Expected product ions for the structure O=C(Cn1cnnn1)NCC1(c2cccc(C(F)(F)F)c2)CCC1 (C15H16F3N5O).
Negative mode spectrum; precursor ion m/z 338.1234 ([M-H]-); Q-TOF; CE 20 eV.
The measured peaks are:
strong (>30%): 310.118
medium (5-30%): 282.087 199.074 [C11H10F3-]
weak (<5%): 110.037
CCS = 177.7
